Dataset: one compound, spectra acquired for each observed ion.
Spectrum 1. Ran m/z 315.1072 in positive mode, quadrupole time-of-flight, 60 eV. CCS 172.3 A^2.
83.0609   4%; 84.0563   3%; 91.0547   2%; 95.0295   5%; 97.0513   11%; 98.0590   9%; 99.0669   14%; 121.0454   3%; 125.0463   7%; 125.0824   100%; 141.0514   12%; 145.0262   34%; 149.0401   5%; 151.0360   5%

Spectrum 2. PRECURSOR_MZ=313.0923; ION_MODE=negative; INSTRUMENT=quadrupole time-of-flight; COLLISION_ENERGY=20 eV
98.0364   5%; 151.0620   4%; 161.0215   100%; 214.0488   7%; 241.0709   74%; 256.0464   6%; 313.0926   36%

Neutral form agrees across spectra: 314.0999 from 315.1072 as [M+H]+, 314.0996 from 313.0923 as [M-H]-.
- Provide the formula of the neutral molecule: C13H13F3N4O2
- Assign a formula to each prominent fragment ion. from the [M-H]- precursor, 241.0709 C10H8F3N4-; 214.0488 C10H7F3NO-; 161.0215 C7H4F3O-; 151.0620 C6H7N4O-
- Common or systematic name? N-(4-methyl-4H-1,2,4-triazol-3-yl)-2-[4-(trifluoromethyl)phenoxy]propanamide
- Can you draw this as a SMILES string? CC(Oc1ccc(C(F)(F)F)cc1)C(=O)Nc1nncn1C
